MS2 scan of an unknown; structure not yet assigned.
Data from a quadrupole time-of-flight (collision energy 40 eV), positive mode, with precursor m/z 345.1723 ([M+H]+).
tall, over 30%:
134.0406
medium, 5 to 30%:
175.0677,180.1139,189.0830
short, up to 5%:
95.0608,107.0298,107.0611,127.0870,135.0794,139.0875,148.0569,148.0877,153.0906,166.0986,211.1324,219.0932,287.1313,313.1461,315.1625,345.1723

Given [M+H]+, one obtains M = 345.1723 - 1.0073 = 344.1650 Da.
Of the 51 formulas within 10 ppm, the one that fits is C18H21FN4O2 (+0.5 ppm, RDBE 10).
Can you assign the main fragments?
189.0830 C11H10FN2+, loss of C7H12N2O2
175.0677 C10H8FN2+, loss of C8H14N2O2
134.0406 C8H5FN+, loss of C10H17N3O2
107.0298 C7H4F+, loss of C11H18N4O2
Rough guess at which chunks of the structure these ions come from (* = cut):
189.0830 *CCC(*)NCc1ccc(F)c(C#N)c1
175.0677 *CC(*)NCc1ccc(F)c(C#N)c1
134.0406 *Cc1ccc(F)c(C#N)c1
107.0298 *Cc1ccc(F)c(*)c1
Best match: 2-fluoro-5-({[(2R,3S)-2-[1-(2-methoxyethyl)-1H-pyrazol-4-yl]oxolan-3-yl]amino}methyl)benzonitrile (C18H21FN4O2), SMILES COCCn1cc(C2OCCC2NCc2ccc(F)c(C#N)c2)cn1
Because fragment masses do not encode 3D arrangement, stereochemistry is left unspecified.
